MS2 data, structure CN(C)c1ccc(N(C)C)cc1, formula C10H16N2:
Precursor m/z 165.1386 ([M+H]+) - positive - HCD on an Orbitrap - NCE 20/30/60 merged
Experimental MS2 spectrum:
'93.0572': 0.054; '107.0729': 0.044 "C7H9N+"; '108.0807': 0.091 "C7H10N+"; '134.0839': 0.020 "C8H10N2+"; '135.0918': 0.637 "C8H11N2+"; '149.1075': 0.069 "C9H13N2+"; '150.1151': 1.000 "C9H14N2+"; '165.1377': 0.136
